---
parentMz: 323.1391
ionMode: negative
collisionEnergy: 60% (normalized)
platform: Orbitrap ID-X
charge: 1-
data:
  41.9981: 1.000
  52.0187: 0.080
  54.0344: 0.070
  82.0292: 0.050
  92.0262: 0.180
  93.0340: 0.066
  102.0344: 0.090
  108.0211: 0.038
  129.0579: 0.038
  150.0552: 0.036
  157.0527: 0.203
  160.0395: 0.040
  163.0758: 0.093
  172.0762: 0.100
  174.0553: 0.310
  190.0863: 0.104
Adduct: [M-H]-
Neutral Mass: 324.1474
Formula: C19H20N2O3
Smiles: COc1cccc(C(=O)NC2CCC(=O)NC2c2ccccc2)c1
